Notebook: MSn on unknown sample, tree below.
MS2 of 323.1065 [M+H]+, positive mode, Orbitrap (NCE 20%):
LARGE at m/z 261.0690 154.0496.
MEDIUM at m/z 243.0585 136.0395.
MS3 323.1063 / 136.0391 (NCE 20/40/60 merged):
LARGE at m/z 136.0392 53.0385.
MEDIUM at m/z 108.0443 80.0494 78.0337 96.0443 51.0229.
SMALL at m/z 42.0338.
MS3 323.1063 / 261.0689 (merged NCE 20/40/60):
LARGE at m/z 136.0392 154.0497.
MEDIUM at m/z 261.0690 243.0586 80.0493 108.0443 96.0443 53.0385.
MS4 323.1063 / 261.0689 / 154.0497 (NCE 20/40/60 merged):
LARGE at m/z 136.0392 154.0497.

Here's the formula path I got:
C15H19N2O4S+, minus C8H13NO2S gives C7H6NO2+
C15H19N2O4S+, minus C2H6O2 gives C13H13N2O2S+
Question: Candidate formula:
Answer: C15H18N2O4S
Question: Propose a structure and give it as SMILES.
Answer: Cn1cccc(C(=O)NCC(OCCO)c2cccs2)c1=O
